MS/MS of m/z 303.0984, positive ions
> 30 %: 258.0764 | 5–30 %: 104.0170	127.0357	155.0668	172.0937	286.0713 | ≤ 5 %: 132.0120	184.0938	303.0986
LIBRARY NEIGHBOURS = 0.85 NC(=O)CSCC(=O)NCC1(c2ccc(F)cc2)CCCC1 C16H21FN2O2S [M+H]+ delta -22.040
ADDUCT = [M+H]+
CANDIDATE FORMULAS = C13H16F2N2O2S (+3.5 ppm), C9H15N6O4P (+6.2 ppm), C10H12F2N6O3 (-9.2 ppm); 53 CHNOPSFCl formulas within 10 ppm
FORMULA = C13H16F2N2O2S
SMILES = Fc1cccc(F)c1CC(C)NC(=O)CSCC(N)=O
INSTRUMENT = Bruker timsTOF Pro 2
COLLISION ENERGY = 20 eV
